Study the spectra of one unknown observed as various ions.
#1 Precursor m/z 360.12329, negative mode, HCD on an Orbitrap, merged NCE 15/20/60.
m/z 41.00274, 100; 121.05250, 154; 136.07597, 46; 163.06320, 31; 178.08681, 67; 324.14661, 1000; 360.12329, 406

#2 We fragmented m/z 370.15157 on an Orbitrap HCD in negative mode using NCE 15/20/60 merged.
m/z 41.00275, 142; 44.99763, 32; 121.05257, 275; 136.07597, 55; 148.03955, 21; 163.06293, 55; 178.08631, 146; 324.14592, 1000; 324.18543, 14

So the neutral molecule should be 325.1539 from 360.12329 as [M+Cl]-, 325.1534 from 370.15157 as [M+HCOO]-.
formula: C17H19N5O2
fragments: from the [M+HCOO]- precursor, 324.14592 C17H18N5O2-; 41.00275 C2HO-
name: 3-({IMIDAZO[1,2-A]PYRAZIN-3-YL}AMINO)-N-(4-METHOXY-2-METHYLPHENYL)PROPANAMIDE
smiles: c1nc2cnccn2c1NCCC(=O)Nc1ccc(OC)cc1C
